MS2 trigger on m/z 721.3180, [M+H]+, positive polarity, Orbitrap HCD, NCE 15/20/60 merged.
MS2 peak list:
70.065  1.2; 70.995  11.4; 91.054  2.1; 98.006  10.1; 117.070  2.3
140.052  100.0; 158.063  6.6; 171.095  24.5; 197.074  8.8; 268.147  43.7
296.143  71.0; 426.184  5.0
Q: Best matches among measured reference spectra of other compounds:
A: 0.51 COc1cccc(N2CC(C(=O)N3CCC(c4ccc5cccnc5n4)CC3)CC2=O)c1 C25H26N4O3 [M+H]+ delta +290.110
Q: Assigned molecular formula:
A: C37H48N6O5S2
Q: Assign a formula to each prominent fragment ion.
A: 296.143 C14H22N3O2S+, 268.147 C13H22N3OS+, 171.095 C8H15N2S+, 140.052 C7H10NS+, 98.006 C4H4NS+
Q: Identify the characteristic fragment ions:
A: 91.054 = benzyl/tropylium
Q: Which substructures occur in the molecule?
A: amide, alcohol, urea, carbamate, benzene ring, thiazole
Q: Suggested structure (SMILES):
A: c1cccc(CC(NC(=O)OCc2cncs2)C(O)CC(Cc2ccccc2)NC(=O)C(NC(=O)N(C)Cc2csc(C(C)C)n2)C(C)C)c1
Q: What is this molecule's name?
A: ritonavir
